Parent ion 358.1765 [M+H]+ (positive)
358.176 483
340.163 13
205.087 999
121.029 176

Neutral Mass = 357.1689
Formula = C19H23N3O4
Smiles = O=C(NC1CC(O)C1n1cccn1)c1ccc(OC2CCOCC2)cc1
Instrument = Bruker timsTOF Pro 2
Collision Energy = 20 eV
Ccs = 194.3
